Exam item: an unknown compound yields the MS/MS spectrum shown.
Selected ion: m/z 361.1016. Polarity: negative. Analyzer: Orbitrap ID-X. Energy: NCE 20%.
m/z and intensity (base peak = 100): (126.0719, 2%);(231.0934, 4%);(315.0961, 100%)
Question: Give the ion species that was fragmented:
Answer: [M+HCOO]-
Question: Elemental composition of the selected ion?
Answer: C15H16F3N2O5-
Question: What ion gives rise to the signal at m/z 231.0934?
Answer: C13H12FN2O-
Question: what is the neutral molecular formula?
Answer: C14H15F3N2O3
Question: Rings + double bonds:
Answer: 7
Question: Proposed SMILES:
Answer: c1c(C(=O)N2CCC(C(F)(F)F)C2(C)C)ccnc1C(=O)O
